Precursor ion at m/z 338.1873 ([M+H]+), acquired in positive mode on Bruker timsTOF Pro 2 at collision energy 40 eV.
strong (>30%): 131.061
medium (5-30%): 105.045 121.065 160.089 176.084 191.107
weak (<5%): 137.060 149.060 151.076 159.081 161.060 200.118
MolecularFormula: C20H23N3O2
Predicted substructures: methoxy; tertiary amine; benzene ring; pyridine; pyrrolidine; imidazole
Record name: 2-(2,4-dimethoxyphenyl)-1-({imidazo[1,2-a]pyridin-2-yl}methyl)pyrrolidine
In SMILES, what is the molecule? COc1ccc(C2CCCN2Cc2cn3ccccc3n2)c(OC)c1
